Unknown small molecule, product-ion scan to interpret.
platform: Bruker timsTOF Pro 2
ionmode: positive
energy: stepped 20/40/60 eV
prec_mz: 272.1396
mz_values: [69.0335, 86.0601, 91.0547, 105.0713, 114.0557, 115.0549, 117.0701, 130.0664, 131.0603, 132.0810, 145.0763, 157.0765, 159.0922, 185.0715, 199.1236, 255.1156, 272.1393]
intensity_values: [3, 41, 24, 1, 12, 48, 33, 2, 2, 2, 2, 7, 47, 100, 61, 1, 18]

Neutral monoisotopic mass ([M+H]+): 272.1396 - 1.0073 = 271.1323 Da
Of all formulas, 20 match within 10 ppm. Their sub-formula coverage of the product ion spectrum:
C7H19ClFN7O -0.1 ppm, 46%
C15H17N3O2 +0.9 ppm, 99%
C7H21N5O4S +3.3 ppm, 52%
C8H14FN9O +6.6 ppm, 84%
Selected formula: C15H17N3O2 (error +0.9 ppm, RDBE 9).
Annotated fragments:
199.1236 C13H15N2+, loss of C2H3NO2
185.0715 C11H9N2O+, loss of C4H9NO
159.0922 C10H11N2+, loss of C5H7NO2
157.0765 C10H9N2+, loss of C5H9NO2
117.0701 C9H9+, loss of C6H9N3O2
115.0549 C9H7+, loss of C6H11N3O2
91.0547 C7H7+, loss of C8H11N3O2; benzyl/tropylium
86.0601 C4H8NO+, loss of C11H10N2O
69.0335 C4H5O+, loss of C11H13N3O
Explained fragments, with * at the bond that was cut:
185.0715 *c1nc(-c2ccc3c(c2)CCC3)no1
117.0701 *c1ccc2c(c1)CCC2
115.0549 *c1ccc2c(c1)CCC2
86.0601 *C(C)(C)C(N)=O
Confirmed: CC(C)(C(N)=O)c1nc(-c2ccc3c(c2)CCC3)no1 (C15H17N3O2).
